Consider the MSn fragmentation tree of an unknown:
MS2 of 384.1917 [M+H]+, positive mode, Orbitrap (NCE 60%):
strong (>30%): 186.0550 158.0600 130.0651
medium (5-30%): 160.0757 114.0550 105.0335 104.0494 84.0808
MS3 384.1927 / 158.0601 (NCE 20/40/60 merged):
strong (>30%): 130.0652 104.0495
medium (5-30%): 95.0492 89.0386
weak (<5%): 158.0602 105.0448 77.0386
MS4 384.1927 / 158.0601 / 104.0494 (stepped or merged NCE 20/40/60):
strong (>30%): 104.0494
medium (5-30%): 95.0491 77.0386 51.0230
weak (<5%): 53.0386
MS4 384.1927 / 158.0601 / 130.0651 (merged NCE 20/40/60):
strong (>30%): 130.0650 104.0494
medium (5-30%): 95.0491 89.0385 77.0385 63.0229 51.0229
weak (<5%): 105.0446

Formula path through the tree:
C21H26N3O4+, minus C11H18N2O3 gives C10H8NO+, minus C3H2O gives C7H6N+
C21H26N3O4+, minus C11H18N2O3 gives C10H8NO+, minus CO gives C9H8N+
Q: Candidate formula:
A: C21H25N3O4
Q: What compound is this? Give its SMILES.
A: Cc1nc(-c2ccccc2)oc1C(=O)N1CCCCC1C(=O)N1CCOCC1
